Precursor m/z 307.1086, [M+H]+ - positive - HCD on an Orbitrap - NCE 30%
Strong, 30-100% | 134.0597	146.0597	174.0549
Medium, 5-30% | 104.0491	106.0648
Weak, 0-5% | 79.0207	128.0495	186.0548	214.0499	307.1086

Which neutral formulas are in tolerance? C7H17ClF2N6O3 (-1.8 ppm), C15H21ClF2S (-2.4 ppm), C18H14N2O3 (+2.9 ppm), C17H19ClO3 (-3.1 ppm), C8H12F2N8O3 (+4.2 ppm); 25 CHNOPSFCl formulas within 5 ppm. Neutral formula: C18H14N2O3. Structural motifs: ester; amide; benzene ring; pyridine. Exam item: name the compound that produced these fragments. 2-oxo-2-(phenylamino)ethyl quinoline-2-carboxylate. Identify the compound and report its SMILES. O=C(COC(=O)c1ccc2ccccc2n1)Nc1ccccc1.
